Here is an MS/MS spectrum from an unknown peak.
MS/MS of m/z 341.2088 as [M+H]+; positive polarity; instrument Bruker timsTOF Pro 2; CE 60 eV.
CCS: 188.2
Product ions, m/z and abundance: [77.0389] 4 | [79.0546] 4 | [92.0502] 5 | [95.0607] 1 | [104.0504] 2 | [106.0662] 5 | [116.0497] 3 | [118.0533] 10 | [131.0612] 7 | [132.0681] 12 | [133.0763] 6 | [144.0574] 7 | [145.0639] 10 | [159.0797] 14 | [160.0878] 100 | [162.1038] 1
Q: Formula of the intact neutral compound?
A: C18H24N6O
Q: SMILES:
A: Cc1nn(C)c2ncc(CNC3CCCOC3c3cnn(C)c3)cc12
